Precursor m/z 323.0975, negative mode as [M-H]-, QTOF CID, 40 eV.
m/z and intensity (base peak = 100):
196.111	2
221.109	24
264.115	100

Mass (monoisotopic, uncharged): 324.1045
Give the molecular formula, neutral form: C17H16N4OS
Q: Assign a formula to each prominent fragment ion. 221.109 C15H13N2-
Identify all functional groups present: amide, benzene ring, pyridine
Annotated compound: 7-methyl-N-(1,3,4-thiadiazol-2-yl)-1,2,3,4-tetrahydroacridine-9-carboxamide
Annotated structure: s1cnnc1NC(=O)c1c2c(nc3ccc(C)cc13)CCCC2
